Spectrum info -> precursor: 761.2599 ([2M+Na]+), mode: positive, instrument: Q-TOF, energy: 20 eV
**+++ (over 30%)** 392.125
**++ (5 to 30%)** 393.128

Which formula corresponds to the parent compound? C16H23N3O5S.
